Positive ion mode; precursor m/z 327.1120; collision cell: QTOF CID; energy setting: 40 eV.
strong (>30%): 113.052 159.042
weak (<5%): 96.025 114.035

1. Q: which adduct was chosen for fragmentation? [M+H]+
2. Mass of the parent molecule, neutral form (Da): 326.1042
3. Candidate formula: C16H14F4N2O
4. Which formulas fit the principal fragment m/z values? 159.042 C8H6F3+
5. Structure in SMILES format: CCC(C(=O)Nc1ccncc1F)c1cccc(C(F)(F)F)c1
6. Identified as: N-(3-fluoropyridin-4-yl)-2-[3-(trifluoromethyl)phenyl]butanamide
